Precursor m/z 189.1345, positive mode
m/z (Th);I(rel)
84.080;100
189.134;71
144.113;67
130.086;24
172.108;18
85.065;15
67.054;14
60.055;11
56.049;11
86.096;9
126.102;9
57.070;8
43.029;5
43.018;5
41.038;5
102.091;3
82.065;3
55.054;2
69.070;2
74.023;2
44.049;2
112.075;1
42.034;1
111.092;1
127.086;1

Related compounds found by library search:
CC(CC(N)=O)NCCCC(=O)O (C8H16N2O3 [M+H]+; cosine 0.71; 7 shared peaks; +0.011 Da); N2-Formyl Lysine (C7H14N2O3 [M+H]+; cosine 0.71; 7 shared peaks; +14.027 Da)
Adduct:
[M+H]+
Empirical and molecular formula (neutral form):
C7H16N4O2
Peak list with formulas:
144.113 C6H14N3O+; 130.086 C6H12NO2+; 84.080 C5H10N+
Compound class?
Amino acids, peptides, and analogues
Metabolite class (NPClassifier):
Amino acids and Peptides; Small peptides
What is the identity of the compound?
L-Homoarginine
Please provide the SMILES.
NC(N)=NCCCCC(N)C(=O)O
Which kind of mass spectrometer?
Orbitrap ID-X, MSn scans merged into one pseudo-MS2
Which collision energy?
merged NCE 20/30/40/60
